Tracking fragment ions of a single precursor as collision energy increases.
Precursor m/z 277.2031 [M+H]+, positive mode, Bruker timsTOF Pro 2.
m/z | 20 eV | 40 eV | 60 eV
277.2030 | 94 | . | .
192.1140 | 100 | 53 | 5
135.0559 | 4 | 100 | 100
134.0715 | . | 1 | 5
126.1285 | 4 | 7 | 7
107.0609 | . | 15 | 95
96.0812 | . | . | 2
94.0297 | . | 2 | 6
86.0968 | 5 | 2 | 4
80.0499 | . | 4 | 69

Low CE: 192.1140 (C10H14N3O+) most intense. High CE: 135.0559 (C7H7N2O+) most intense.
{"fragments": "192.1140 C10H14N3O+, 135.0559 C7H7N2O+, 107.0609 C6H7N2+, 80.0499 C5H6N+", "formula": "C15H24N4O", "name": "2,4-dimethyl-N-[1-(piperidin-1-yl)propan-2-yl]pyrimidine-5-carboxamide", "smiles": "Cc1ncc(C(=O)NC(C)CN2CCCCC2)c(C)n1"}
